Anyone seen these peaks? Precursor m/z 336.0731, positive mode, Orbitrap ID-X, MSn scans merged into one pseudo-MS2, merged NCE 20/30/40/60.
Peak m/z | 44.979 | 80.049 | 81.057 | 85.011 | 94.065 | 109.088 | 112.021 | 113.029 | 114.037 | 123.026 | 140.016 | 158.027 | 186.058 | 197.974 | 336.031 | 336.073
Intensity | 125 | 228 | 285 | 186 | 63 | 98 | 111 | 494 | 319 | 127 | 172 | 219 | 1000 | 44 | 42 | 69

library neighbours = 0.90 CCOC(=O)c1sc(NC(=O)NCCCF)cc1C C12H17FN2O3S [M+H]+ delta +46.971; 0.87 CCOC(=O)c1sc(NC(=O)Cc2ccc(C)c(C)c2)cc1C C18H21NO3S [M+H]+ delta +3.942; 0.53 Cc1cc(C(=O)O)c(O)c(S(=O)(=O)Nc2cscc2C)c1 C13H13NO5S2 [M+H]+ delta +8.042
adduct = [M+H]+
formula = C16H17NO3S2
fragments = 186.058 C8H12NO2S+, 158.027 C6H8NO2S+, 140.016 C6H6NOS+, 123.026 C7H7S+, 114.037 C5H8NS+, 113.029 C5H7NS+, 112.021 C5H6NS+, 44.979 CHS+
rdbe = 9
smiles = CCOC(=O)c1sc(NC(=O)CSc2ccccc2)cc1C
